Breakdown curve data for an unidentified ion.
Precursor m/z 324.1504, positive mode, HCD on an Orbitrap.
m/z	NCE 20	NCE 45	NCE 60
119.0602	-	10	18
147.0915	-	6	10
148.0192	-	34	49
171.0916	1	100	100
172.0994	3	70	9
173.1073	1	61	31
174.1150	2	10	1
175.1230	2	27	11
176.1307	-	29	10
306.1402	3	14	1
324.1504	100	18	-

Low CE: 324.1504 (C19H19FN3O+) most intense. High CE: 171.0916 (C11H11N2+) most intense.
adduct: [M+H]+
formula: C19H18FN3O
smiles: N#Cc1ccc(C(=O)Nc2ccccc2N2CCCCC2)c(F)c1
